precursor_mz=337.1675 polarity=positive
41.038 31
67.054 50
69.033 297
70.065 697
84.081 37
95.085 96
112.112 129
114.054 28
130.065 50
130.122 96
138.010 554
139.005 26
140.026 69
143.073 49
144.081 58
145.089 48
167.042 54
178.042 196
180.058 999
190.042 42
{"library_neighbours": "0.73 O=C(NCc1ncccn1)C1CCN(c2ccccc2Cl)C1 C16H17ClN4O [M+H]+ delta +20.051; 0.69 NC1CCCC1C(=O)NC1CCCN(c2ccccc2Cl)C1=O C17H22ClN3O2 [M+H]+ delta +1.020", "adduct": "[M+H]+", "neutral_mass": "336.1605", "formula": "C18H25ClN2O2", "precursor_ion": "C18H26ClN2O2+", "fragments": "180.058 C10H11ClN+; 178.042 C10H9ClN+; 138.010 C7H5ClN+; 130.122 C7H16NO+; 112.112 C7H14N+; 95.085 C7H11+; 70.065 C4H8N+; 69.033 C4H5O+", "diagnostic_ions": "70.065 = pyrrolinium (proline/pyrrolidine immonium)", "name": "1-{1-[1-(2-chlorophenyl)pyrrolidine-3-carbonyl]pyrrolidin-2-yl}propan-2-ol", "smiles": "CC(O)CC1CCCN1C(=O)C1CCN(c2ccccc2Cl)C1", "instrument": "Orbitrap ID-X", "collision_energy": "NCE 60"}
